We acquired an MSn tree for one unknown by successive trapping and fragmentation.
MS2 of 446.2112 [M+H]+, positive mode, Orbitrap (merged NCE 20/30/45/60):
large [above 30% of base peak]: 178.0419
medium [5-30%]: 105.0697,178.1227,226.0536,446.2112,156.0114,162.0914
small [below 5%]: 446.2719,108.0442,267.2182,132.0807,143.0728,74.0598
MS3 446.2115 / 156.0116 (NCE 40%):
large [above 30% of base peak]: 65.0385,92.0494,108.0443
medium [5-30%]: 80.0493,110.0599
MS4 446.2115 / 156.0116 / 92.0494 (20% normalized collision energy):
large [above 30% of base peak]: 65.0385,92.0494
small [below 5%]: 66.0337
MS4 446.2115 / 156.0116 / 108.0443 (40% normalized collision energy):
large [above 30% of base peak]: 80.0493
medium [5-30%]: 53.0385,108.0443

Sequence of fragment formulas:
C23H32N3O4S+, minus C17H26N2O2 gives C6H6NO2S+, minus O2S gives C6H6N+
C23H32N3O4S+, minus C17H26N2O2 gives C6H6NO2S+, minus OS gives C6H6NO+
Anyone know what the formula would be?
C23H31N3O4S
What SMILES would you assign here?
CC(C)C(=O)Nc1ccc(S(=O)(=O)NCCCN2CCOC(c3ccccc3)C2)cc1
